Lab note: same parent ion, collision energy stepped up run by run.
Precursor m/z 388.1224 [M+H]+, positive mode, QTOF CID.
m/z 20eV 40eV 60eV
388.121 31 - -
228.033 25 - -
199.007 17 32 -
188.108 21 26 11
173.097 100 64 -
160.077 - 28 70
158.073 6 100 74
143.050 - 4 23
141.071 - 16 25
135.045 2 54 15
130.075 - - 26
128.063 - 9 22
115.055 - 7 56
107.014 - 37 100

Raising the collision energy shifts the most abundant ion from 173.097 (C12H13O+) to 107.014 (C6H3O2+).
FRAGMENTS: 199.007 C8H7O4S+, 188.108 C12H14NO+, 173.097 C12H13O+, 160.077 C10H10NO+, 158.073 C11H10O+, 143.050 C10H7O+, 141.071 C11H9+, 135.045 C8H7O2+
FORMULA: C20H21NO5S
SMILES: COc1ccc2c(c1)C1(CC1)CN(S(=O)(=O)c1cccc3c1OCCO3)C2
